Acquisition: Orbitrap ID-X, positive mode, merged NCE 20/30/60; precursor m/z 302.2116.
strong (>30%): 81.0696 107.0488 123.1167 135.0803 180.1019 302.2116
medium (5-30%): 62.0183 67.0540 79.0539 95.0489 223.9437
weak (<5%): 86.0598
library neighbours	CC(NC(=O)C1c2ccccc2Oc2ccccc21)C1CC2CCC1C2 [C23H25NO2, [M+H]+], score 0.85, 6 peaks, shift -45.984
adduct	[M+H]+
formula	C19H27NO2
fragments	180.1019 C10H14NO2+, 135.0803 C9H11O+, 123.1167 C9H15+, 107.0488 C7H7O+, 95.0489 C6H7O+, 81.0696 C6H9+, 79.0539 C6H7+, 67.0540 C5H7+
smiles	CCC(Oc1ccccc1)C(=O)NC(C)C1CC2CCC1C2
